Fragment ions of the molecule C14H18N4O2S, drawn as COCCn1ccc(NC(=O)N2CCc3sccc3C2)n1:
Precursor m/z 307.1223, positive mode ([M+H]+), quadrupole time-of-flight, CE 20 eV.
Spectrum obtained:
111.0268 10
123.0266 53
136.0510 4
140.0532 53
154.0979 5
166.0328 13
168.0771 81
197.1039 22
209.1041 3
264.1167 6
290.0972 3
307.1229 100
